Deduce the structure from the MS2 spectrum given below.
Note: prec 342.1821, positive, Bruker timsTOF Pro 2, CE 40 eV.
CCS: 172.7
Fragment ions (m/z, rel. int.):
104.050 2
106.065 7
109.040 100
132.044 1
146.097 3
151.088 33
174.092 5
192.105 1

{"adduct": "[M+H]+", "precursor_ion": "C19H24N3O3+", "formula": "C19H23N3O3", "rdbe": "10", "groups": "ester, lactam, benzene ring, pyrazole", "smiles": "Cc1c(C(=O)OCC2CC(=O)N(c3ccccc3)C2)cnn1C(C)C", "name": "(5-oxo-1-phenylpyrrolidin-3-yl)methyl 5-methyl-1-(propan-2-yl)-1H-pyrazole-4-carboxylate"}
